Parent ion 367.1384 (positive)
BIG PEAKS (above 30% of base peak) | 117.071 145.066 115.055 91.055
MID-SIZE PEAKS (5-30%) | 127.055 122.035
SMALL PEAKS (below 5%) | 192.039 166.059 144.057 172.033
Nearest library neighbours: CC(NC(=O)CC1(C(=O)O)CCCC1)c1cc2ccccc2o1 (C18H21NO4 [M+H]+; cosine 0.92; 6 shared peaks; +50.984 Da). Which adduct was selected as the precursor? [M+H]+. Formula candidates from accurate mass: C17H17F3N4O2 (+2.1 ppm), C14H19ClN8O2 (-2.3 ppm), C17H25F3OS2 (+3.4 ppm), C11H19F5N4O4 (-4.2 ppm), C9H22ClF3N8S (-4.8 ppm); 101 CHNOPSFCl formulas within 10 ppm. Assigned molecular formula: C17H17F3N4O2. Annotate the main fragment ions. 192.039 C6H5F3N3O+; 122.035 C5H4N3O+. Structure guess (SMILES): CC(c1cc2ccccc2o1)N(C)C(=O)Nc1cnn(CC(F)(F)F)c1. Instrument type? Bruker timsTOF Pro 2. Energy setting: 60 eV. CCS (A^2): 183.4.
